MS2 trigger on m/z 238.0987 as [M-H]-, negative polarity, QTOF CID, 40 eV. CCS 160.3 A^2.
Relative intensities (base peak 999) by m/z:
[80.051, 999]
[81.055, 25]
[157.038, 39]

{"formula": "C14H13N3O", "smiles": "c1(C(=O)Nc2ccc(CC#N)cc2)cc[nH]c1C"}
